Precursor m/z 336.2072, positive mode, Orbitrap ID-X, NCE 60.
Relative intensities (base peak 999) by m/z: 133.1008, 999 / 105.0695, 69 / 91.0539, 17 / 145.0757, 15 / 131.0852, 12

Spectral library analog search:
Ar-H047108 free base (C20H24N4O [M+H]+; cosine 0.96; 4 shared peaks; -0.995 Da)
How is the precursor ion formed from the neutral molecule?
[M+H]+
Possible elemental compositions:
C21H25N3O (+0.5 ppm), C11H23F2N9O (+1.7 ppm), C18H26FN3O2 (-2.9 ppm), C19H30NO2P (-4.5 ppm); 11 CHNOPSFCl formulas within 5 ppm
Which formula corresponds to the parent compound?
C21H25N3O
Note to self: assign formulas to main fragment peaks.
133.1008 C10H13+, 105.0695 C8H9+
Groups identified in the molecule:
amide; benzene ring; imidazole
Report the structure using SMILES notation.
CC(=O)NCCc1nc2ccccc2n1Cc1c(C)cc(C)cc1C
